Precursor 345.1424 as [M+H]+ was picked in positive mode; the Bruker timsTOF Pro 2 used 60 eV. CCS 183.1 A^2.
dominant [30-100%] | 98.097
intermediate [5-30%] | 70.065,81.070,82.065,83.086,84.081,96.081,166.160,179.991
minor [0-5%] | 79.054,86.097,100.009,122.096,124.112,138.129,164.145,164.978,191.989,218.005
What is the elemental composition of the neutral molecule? C14H24N4O2S2
Structure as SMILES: NS(=O)(=O)c1cnc(NC2CCN(CC3CCCC3)CC2)s1
